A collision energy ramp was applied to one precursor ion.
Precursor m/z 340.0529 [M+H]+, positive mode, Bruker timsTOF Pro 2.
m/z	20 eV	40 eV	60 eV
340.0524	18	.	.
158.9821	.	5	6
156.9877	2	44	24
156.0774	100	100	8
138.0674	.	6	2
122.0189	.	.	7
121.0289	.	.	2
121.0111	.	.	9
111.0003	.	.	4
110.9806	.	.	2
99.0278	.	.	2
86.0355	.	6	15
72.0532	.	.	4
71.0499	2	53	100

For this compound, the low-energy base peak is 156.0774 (C6H10N3O2+) and the high-energy base peak is 71.0499 (C4H7O+).
1. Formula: C14H14ClN3O3S
2. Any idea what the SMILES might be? C1CCC(c2nnc(NC(=O)CSc3ccccc3Cl)o2)O1
